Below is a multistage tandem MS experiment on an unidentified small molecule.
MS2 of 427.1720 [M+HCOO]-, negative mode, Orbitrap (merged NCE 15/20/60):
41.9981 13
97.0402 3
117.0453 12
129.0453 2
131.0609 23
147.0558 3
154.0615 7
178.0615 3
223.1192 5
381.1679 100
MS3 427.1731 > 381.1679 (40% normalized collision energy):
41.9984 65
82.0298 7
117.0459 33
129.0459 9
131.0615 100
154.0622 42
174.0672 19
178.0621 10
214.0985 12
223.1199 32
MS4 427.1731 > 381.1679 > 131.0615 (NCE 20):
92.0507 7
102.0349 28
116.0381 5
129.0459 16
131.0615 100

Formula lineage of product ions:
C20H23N6O5- -(CH2O2)-> C19H21N6O3- -(C11H14N4O3)-> C8H7N2-
Q: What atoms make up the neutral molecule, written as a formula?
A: C19H22N6O3
Q: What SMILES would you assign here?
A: Cn1c(N2CCC(NC(=O)Cn3cnc4ccccc43)C2)cc(=O)n(C)c1=O
